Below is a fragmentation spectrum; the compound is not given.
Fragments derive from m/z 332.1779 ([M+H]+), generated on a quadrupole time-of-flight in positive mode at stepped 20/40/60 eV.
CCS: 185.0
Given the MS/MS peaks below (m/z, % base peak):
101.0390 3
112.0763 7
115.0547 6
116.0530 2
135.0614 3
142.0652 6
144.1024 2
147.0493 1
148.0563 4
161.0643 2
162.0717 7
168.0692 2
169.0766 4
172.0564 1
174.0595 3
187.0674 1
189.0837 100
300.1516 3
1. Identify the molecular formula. C18H22FN3O2
2. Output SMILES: COCC1(CC(=O)NC(C)c2ccc(-n3cccn3)c(F)c2)CC1
